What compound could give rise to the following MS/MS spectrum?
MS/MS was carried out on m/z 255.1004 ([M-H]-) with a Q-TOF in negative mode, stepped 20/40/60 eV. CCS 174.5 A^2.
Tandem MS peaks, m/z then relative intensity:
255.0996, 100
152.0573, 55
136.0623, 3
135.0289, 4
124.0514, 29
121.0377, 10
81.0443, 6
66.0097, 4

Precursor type [M-H]-; M(neutral) = 255.1004 + 1.0073 = 256.1077 Da.
Elemental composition C12H12N6O (+1.6 ppm, RDBE 10), picked from 24 formulas within 10 ppm.
Main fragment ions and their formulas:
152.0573 C5H6N5O-, loss of C7H5N
135.0289 C5H3N4O-, loss of C7H8N2
81.0443 C4H5N2-, loss of C8H6N4O
Product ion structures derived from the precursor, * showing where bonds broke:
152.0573 *c1noc(-c2c(*)n[nH]c2N)n1
Identified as N3-methyl-4-(3-phenyl-1,2,4-oxadiazol-5-yl)-1H-pyrazole-3,5-diamine (C12H12N6O); SMILES: CNc1n[nH]c(N)c1-c1nc(-c2ccccc2)no1
